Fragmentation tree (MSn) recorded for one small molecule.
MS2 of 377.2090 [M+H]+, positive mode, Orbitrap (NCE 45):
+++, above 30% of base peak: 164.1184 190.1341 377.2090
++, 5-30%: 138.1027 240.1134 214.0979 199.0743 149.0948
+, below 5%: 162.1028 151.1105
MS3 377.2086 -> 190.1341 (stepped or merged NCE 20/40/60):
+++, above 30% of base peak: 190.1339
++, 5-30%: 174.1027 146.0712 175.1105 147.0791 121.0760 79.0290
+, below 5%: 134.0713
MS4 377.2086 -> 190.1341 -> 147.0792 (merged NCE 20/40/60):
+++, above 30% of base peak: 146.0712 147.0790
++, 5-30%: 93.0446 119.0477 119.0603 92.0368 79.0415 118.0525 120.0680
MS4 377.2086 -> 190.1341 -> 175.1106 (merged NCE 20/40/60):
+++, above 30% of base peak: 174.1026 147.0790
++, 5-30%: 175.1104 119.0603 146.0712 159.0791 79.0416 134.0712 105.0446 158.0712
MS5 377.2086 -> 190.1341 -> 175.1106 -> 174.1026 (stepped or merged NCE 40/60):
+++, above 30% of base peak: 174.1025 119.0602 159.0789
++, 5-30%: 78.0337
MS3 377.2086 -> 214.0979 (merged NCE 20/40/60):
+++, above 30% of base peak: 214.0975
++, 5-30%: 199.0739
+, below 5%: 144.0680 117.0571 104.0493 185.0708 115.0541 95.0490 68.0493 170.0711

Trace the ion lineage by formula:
C21H25N6O+ -(C10H9N3O)-> C11H16N3+ -(C3H7)-> C8H9N3+
C21H25N6O+ -(C10H9N3O)-> C11H16N3+ -(CH3)-> C10H13N3+ -(H)-> C10H12N3+
C21H25N6O+ -(C9H13N3)-> C12H12N3O+
Q: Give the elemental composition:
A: C21H24N6O
Q: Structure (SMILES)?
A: CC(C)c1nccc(N2CCN(c3cc(=O)[nH]nc3-c3ccccc3)CC2)n1
